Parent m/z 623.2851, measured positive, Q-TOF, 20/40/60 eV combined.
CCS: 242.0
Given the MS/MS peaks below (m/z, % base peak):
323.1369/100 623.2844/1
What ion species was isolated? [2M+Na]+. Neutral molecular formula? C17H20N2O3. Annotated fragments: 323.1369 C17H20N2NaO3+.
